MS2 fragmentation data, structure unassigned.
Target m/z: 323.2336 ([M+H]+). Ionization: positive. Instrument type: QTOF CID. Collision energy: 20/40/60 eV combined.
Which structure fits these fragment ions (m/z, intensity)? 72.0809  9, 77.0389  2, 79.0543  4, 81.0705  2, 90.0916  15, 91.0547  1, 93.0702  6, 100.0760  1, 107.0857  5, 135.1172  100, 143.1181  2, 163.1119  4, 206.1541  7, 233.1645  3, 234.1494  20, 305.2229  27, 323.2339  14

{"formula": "C18H30N2O3", "groups": "amide, alcohol", "smiles": "N(C(=O)C12CC3CC(CC(C3)C1)C2)C(C)C(=O)NC(C)(C)CO"}
